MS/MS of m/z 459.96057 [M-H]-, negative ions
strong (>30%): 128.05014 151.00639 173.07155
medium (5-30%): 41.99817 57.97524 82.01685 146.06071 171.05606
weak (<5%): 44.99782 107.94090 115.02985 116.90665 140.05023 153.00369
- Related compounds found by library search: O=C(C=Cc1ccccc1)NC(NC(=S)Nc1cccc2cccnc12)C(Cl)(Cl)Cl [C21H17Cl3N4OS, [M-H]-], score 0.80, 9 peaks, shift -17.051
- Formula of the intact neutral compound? C18H15Cl4N3OS
- Which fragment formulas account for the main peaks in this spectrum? 173.07155 C10H9N2O-, 171.05606 C10H7N2O-, 146.06071 C9H8NO-, 128.05014 C9H6N-, 57.97524 CNS-
- What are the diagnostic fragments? 41.99817 = cyanate
- Any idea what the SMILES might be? O=C(C=Cc1ccccc1)NC(NC(=S)Nc1ccc(Cl)cc1)C(Cl)(Cl)Cl
- Instrument: Orbitrap ID-X
- CE: NCE 60%
